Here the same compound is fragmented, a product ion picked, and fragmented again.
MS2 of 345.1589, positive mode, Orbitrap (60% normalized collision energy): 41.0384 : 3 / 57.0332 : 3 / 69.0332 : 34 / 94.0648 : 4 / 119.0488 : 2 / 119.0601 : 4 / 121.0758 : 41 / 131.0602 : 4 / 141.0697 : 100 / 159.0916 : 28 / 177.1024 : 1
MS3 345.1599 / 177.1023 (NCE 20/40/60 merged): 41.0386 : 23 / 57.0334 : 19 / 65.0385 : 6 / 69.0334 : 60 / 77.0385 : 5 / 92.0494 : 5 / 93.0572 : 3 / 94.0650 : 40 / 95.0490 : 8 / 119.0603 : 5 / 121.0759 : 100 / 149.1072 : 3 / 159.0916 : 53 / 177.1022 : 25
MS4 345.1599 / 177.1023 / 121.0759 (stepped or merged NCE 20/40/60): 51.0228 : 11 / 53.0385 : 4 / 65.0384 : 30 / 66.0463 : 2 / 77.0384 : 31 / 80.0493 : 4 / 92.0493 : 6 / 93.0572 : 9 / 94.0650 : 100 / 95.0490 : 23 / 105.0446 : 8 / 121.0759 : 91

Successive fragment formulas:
C22H21N2O2+, minus C12H8O gives C10H13N2O+, minus C3H4O gives C7H9N2+
1. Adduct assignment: [M+H]+
2. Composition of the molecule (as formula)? C22H20N2O2
3. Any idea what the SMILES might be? CC1CN(C(=O)Cc2cccc3ccccc23)c2ccccc2NC1=O
4. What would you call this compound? 3-methyl-5-[2-(naphthalen-1-yl)acetyl]-2,3,4,5-tetrahydro-1H-1,5-benzodiazepin-2-one
